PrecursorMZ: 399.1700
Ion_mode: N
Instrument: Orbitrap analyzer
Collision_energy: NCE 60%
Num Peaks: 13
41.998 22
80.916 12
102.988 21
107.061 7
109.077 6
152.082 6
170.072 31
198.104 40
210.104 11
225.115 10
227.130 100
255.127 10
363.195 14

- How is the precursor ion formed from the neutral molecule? [M+Cl]-
- What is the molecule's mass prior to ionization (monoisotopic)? 364.2012
- Looking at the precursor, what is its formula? C20H24ClN6O-
- Fragment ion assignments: 227.130 C13H15N4-, 198.104 C12H12N3-, 170.072 C10H8N3-
- Any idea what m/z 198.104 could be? C12H12N3-
- What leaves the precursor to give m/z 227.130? C7H9ClN2O
- What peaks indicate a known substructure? 41.998 = cyanate
- Neutral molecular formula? C20H24N6O
- Note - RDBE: 12
- Please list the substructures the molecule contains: amide, benzene ring, piperidine, imidazole
- Assigned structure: CC(C)(C(=O)N1CCC(c2nc(-c3ccccc3)n[nH]2)CC1)c1cnc[nH]1
